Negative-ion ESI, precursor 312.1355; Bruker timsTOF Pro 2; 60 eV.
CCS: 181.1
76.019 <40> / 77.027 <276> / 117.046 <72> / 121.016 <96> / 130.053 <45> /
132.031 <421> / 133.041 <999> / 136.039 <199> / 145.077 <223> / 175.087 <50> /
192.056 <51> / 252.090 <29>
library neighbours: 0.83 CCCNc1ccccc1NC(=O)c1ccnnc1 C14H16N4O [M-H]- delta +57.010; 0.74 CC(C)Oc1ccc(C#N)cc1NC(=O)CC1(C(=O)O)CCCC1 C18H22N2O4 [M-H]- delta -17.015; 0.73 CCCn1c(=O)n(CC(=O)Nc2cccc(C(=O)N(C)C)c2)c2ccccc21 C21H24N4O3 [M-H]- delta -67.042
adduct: [M-H]-
formula: C17H19N3O3
groups: ester, amide, methoxy, aniline nitrogen, benzene ring, pyridine
smiles: CCCNc1ccccc1NC(=O)c1ccc(C(=O)OC)nc1
